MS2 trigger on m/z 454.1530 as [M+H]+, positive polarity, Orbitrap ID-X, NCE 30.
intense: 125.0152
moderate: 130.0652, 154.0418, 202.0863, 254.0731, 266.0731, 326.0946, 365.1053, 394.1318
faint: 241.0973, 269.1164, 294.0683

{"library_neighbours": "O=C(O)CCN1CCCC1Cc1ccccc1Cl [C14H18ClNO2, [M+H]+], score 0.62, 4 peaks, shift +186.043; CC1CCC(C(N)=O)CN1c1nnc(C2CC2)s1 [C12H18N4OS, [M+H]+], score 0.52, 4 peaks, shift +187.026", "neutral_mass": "453.1455", "candidate_formulas": "C24H24ClN3O4 (+0.4 ppm), C25H19F4N3O (-1.5 ppm), C22H20FN5O5 (+1.9 ppm), C18H28FNO9S (-2.6 ppm); 117 CHNOPSFCl formulas within 5 ppm", "formula": "C24H24ClN3O4", "fragments": "394.1318 C22H21ClN3O2+; 202.0863 C12H12NO2+; 154.0418 C8H9ClN+; 130.0652 C9H8N+; 125.0152 C7H6Cl+", "rdbe": "14", "class": "Organic acids and derivatives > Peptidomimetics > Hybrid peptides", "smiles": "COC(=O)C(Cc1c[nH]c2ccccc12)NC(=O)C1CC(=O)N(Cc2ccc(Cl)cc2)C1"}
